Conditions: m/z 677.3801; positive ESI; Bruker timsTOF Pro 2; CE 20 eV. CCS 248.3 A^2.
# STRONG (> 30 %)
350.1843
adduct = [2M+Na]+
formula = C19H25N3O2
fragments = 350.1843 C19H25N3NaO2+
